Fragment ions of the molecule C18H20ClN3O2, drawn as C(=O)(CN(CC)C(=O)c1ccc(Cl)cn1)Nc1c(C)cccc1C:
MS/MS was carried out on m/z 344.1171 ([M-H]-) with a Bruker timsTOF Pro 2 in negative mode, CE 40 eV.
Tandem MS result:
M/Z	norm. int.	ion
111.995	77	C5H3ClN-
120.082	100	C8H10N-
132.031	5
133.041	4	C7H5N2O-
133.076	7	C8H9N2-
141.023	16	C6H6ClN2-
143.060	2	C9H7N2-
146.061	11	C9H8NO-
151.007	3	C7H4ClN2-
161.072	51	C9H9N2O-
165.993	13	C7H3ClN2O-
168.009	76
169.007	3
183.033	23	C8H8ClN2O-
193.989	35	C8H3ClN2O2-
195.032	7	C9H8ClN2O-
197.048	11	C9H10ClN2O-
202.074	44
223.028	4	C10H8ClN2O2-
316.085	4	C16H15ClN3O2-
CCS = 181.8
